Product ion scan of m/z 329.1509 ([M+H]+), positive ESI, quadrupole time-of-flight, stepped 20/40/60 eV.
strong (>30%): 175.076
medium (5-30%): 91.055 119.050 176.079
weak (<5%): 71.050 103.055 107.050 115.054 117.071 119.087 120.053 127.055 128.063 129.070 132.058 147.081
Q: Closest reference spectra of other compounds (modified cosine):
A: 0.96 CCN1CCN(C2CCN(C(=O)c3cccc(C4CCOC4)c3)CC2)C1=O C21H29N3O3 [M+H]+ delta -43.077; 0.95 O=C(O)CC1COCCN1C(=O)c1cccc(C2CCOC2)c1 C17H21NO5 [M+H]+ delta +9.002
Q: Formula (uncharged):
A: C18H20N2O4
Q: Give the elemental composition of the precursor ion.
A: C18H21N2O4+
Q: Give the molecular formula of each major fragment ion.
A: 175.076 C11H11O2+, 147.081 C10H11O+, 128.063 C10H8+, 119.050 C8H7O+, 91.055 C7H7+
Q: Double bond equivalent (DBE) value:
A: 10
Q: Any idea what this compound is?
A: N-cyclopropyl-N-(2,5-dioxopyrrolidin-3-yl)-3-(oxolan-3-yl)benzamide
Q: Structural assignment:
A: C1(=O)CC(N(C(=O)c2cccc(C3CCOC3)c2)C2CC2)C(=O)N1
